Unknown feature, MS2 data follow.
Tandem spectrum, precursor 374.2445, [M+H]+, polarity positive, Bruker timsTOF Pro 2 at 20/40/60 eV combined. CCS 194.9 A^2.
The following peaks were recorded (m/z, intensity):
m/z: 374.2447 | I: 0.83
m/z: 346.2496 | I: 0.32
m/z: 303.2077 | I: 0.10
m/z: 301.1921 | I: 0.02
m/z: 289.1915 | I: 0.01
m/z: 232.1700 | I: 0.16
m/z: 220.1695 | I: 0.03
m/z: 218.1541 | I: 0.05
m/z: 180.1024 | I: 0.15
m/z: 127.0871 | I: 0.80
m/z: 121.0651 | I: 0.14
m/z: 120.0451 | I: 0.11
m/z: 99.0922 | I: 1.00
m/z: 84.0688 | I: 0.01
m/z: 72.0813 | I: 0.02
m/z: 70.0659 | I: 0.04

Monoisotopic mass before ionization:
373.2365
Formula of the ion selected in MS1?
C21H32N3O3+
Which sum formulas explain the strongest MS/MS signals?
346.2496 C20H32N3O2+; 303.2077 C18H27N2O2+; 232.1700 C15H22NO+; 180.1024 C10H14NO2+; 127.0871 C6H11N2O+; 121.0651 C8H9O+; 120.0451 C7H6NO+; 99.0922 C5H11N2+
Assignment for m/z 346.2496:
C20H32N3O2+
Determine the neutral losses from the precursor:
CO (carbon monoxide) to 346.2496
Are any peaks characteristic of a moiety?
121.0651 = methoxybenzyl
Top-ranked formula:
C21H31N3O3
What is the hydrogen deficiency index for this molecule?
8
Present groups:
amide; lactam; methoxy; tertiary amine; benzene ring; piperidine; piperazine
Suggested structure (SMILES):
COc1ccc(CCC2CCN(C(=O)CN3CCN(C)C(=O)C3)CC2)cc1
Can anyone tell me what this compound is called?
4-(2-{4-[2-(4-methoxyphenyl)ethyl]piperidin-1-yl}-2-oxoethyl)-1-methylpiperazin-2-one
